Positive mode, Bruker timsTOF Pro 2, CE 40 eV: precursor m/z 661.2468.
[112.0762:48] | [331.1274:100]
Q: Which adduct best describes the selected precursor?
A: [2M+H]+
Q: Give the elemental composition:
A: C15H17F3N2O3
Q: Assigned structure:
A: CN1C(=O)CCCC1C(=O)Nc1cccc(OCC(F)(F)F)c1
